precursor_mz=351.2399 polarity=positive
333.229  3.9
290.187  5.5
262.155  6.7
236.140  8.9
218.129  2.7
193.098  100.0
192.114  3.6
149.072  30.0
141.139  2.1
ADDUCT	[M+H]+
FORMULA	C18H30N4O3
PRECURSOR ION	C18H31N4O3+
FRAGMENTS	236.140 C12H18N3O2+, 193.098 C10H13N2O2+, 149.072 C8H9N2O+
SMILES	CC1Cc2c(C(=O)N3CCN(CC(C)(C)O)CC3)nn(C)c2C(C)O1
INSTRUMENT	Bruker timsTOF Pro 2
COLLISION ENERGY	40 eV
CCS	195.0
